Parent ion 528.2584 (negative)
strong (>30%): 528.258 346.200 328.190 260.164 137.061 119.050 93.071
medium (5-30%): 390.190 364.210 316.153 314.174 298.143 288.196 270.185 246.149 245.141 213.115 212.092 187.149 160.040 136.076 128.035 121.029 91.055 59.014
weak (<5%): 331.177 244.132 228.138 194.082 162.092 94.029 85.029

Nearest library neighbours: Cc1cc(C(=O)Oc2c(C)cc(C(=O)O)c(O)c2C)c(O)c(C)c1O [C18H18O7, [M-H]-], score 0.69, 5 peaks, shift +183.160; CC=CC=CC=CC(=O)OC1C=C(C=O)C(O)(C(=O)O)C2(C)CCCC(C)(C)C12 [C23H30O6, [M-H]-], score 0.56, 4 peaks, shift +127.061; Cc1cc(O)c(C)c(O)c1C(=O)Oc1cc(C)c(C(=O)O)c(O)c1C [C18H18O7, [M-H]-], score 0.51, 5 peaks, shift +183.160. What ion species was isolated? [M-H]-. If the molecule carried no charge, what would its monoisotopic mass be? 529.2676. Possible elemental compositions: C25H47Cl2FNO3P (+0.4 ppm), C29H39NO8 (-3.6 ppm), C25H50Cl2NO2PS (-3.8 ppm); 104 CHNOPSFCl formulas within 5 ppm. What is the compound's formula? C29H39NO8. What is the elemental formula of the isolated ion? C29H38NO8-. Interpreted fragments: 328.190 C20H26NO3-; 260.164 C16H22NO2-; 137.061 C8H9O2-; 119.050 C8H7O-; 93.071 C7H9-. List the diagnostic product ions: 59.014 = acetate or sugar cross-ring ion. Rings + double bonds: 11. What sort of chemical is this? Carboxylic acids and derivatives / Amino acids, peptides, and analogues. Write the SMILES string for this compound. CC=CC=CC=CC(=O)OC1C(OC)C2=C(C(=O)N(C(CCC(=O)O)C(=O)O)C2)C2(C)CCCC(C)(C)C12. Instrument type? Orbitrap ID-X. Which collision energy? NCE 20/45/60 merged.
